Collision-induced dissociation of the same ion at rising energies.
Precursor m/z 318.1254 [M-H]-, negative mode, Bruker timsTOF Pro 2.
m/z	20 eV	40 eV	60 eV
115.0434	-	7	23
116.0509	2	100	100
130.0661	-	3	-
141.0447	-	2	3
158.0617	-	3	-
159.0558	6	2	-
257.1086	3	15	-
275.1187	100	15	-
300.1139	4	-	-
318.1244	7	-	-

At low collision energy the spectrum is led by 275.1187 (C18H15N2O-); at high energy, 116.0509 (C8H6N-) takes over.
Formula	C19H17N3O2
Smiles	NC(=O)C1c2ccccc2CCN1C(=O)c1cc2ccccc2[nH]1
